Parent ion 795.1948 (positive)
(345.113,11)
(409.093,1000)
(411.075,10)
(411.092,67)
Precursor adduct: [2M+Na]+
Provide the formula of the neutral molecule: C16H17F3N4O2S
Which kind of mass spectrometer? Bruker timsTOF Pro 2
Energy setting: stepped 20/40/60 eV
CCS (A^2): 251.7
